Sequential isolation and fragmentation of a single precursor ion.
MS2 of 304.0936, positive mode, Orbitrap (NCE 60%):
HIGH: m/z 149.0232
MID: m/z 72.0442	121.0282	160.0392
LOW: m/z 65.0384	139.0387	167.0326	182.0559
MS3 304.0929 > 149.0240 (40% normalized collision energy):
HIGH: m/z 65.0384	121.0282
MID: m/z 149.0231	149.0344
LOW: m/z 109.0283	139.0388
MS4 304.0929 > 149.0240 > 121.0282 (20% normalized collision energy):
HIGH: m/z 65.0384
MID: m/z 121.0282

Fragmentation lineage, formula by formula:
C14H14N3O5+ -(C6H9N3O2)-> C8H5O3+ -(CO)-> C7H5O2+
Adduct	[M+H]+
Formula	C14H13N3O5
Smiles	O(C)c1nc(OC)ncc1NC(=O)c1ccc2c(c1)OCO2
